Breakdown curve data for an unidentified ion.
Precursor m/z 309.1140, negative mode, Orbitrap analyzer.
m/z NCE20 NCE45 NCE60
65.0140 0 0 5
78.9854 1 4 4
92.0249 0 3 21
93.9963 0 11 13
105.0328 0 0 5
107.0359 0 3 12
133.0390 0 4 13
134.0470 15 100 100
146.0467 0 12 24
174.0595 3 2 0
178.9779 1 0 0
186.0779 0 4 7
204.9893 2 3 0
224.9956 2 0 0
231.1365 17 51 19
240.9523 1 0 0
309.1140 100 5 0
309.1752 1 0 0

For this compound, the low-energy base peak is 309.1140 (C12H17N6O2S-) and the high-energy base peak is 134.0470 (C5H4N5-).
1. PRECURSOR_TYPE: [M-H]-
2. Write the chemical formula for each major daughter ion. 231.1365 C11H15N6-, 146.0467 C6H4N5-, 134.0470 C5H4N5-, 133.0390 C5H3N5-, 93.9963 CH4NO2S-
3. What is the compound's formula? C12H18N6O2S
4. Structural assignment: CS(=O)(=O)N1CCC(CNc2ncnc3[nH]ncc23)CC1
5. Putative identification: N-[(1-methanesulfonylpiperidin-4-yl)methyl]-1H-pyrazolo[3,4-d]pyrimidin-4-amine
